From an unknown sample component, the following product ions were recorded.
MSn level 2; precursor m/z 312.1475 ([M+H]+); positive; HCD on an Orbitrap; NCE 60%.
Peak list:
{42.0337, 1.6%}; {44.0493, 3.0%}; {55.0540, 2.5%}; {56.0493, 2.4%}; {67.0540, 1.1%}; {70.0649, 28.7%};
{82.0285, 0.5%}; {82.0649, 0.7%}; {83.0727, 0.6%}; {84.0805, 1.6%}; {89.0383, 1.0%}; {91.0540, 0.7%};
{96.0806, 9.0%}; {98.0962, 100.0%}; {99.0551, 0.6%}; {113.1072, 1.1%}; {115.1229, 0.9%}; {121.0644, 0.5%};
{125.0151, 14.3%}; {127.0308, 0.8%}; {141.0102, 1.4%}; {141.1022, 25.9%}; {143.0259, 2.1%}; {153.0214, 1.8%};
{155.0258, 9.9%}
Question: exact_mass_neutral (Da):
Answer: 311.1401
Question: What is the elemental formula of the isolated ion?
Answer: C15H23ClN3O2+
Question: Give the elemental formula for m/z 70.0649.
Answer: C4H8N+
Question: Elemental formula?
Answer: C15H22ClN3O2
Question: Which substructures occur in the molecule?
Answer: methoxy; tertiary amine; urea; benzene ring; pyrrolidine; aryl chloride
Question: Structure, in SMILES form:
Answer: COc1cc(Cl)ccc1CNC(=O)NCC1CCCN1C
